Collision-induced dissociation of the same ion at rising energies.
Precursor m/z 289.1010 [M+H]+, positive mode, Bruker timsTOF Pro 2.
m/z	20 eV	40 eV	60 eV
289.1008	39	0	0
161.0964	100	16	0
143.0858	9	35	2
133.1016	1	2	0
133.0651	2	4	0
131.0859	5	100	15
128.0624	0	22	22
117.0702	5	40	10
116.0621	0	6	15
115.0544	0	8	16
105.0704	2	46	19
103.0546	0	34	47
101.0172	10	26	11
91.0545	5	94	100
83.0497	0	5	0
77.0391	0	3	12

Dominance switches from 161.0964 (C11H13O+) to 91.0545 (C7H7+) across the collision energy range.
FRAGMENTS	161.0964 C11H13O+; 143.0858 C11H11+; 131.0859 C10H11+; 128.0624 C10H8+; 117.0702 C9H9+; 116.0621 C9H8+; 115.0544 C9H7+; 105.0704 C8H9+
FORMULA	C15H16N2O2S
CLASS	Benzenoids > Benzene and substituted derivatives
SMILES	O=C(Nc1nccs1)C1(c2ccccc2)CCOCC1
